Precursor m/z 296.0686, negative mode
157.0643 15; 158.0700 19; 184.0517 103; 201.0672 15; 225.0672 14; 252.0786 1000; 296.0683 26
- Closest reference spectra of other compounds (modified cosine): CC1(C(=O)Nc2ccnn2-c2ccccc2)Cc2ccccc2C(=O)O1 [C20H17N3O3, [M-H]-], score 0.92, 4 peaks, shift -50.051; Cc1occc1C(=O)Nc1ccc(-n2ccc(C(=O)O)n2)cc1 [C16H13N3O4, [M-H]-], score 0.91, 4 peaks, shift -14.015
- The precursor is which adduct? [M-H]-
- Which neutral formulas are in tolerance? C8H17ClN5O3P (+0.4 ppm), C15H11N3O4 (+3.1 ppm), C12H21ClFNS2 (-9.8 ppm); 45 CHNOPSFCl formulas within 10 ppm
- Neutral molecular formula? C15H11N3O4
- Fragmentation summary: 252.0786 C14H10N3O2-, 184.0517 C10H6N3O-
- How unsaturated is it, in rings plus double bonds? 12
- What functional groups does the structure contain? carboxylic acid, amide, benzene ring, furan, pyrazole
- Any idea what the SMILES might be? o1ccc(C(=O)Nc2ccc(-n3ccc(C(=O)O)n3)cc2)c1
- So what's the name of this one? 1-[4-(furan-3-amido)phenyl]-1H-pyrazole-3-carboxylic acid
- Instrument: Bruker timsTOF Pro 2
- Which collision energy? 20 eV
- Collision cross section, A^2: 170.1
